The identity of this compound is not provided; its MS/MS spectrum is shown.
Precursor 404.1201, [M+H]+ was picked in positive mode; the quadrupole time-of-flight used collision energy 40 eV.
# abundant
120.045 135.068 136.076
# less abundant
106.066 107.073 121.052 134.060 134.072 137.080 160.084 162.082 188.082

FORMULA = C18H18FN5O3S
SMILES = COc1ccccc1N(Cc1nnnn1C1CC1)S(=O)(=O)c1ccc(F)cc1
NAME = N-[(1-cyclopropyl-1H-1,2,3,4-tetrazol-5-yl)methyl]-4-fluoro-N-(2-methoxyphenyl)benzene-1-sulfonamide
